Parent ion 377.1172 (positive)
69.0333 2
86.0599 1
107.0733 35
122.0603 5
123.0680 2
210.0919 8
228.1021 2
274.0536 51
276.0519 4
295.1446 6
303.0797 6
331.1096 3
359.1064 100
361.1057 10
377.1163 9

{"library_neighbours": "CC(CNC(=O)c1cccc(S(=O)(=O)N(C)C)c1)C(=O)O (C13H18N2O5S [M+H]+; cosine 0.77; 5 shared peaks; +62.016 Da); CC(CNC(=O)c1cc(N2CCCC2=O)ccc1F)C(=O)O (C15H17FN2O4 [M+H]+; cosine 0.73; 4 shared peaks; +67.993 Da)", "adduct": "[M+H]+", "neutral_mass": "376.1093", "candidate_formulas": "C18H17F5O3 (+0.4 ppm), C18H20N2O5S (+1.7 ppm), C10H24N4O7S2 (+3.4 ppm), C14H21F5N2S2 (+8.8 ppm); 137 CHNOPSFCl formulas within 10 ppm", "formula": "C18H20N2O5S", "precursor_ion": "C18H21N2O5S+", "smiles": "Cc1cccc(NS(=O)(=O)c2cccc(C(=O)NCC(C)C(=O)O)c2)c1", "instrument": "Bruker timsTOF Pro 2", "collision_energy": "20 eV", "ccs": "185.0"}
